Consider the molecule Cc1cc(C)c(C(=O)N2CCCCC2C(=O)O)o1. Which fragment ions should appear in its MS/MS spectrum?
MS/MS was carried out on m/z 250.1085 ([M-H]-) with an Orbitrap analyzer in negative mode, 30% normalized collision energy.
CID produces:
[81.0341, 10] C5H5O-, [95.0498, 13] C6H7O-, [110.0607, 83] C6H8NO-, [124.0762, 32] C7H10NO-, [164.1074, 100] C10H14NO-, [188.1073, 13] C12H14NO-, [206.1180, 20] C12H16NO2-, [250.1077, 43] C13H16NO4-
